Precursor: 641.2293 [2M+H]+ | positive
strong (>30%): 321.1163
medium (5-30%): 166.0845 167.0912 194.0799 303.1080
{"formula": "C12H15F3N4O3", "instrument": "Bruker timsTOF Pro 2", "collision_energy": "40 eV", "ccs": "250.3"}
